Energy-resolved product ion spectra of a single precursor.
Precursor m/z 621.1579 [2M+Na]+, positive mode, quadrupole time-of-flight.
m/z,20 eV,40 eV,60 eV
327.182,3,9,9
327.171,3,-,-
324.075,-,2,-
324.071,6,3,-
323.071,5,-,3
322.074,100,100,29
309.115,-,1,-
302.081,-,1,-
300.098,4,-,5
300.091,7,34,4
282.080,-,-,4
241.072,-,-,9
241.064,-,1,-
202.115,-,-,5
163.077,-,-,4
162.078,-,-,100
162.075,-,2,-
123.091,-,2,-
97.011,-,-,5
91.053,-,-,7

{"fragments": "322.074 C14H13N5NaOS+", "formula": "C14H13N5OS", "smiles": "O=C(CCc1ccsc1)Nc1nnc(-c2ccccn2)[nH]1"}
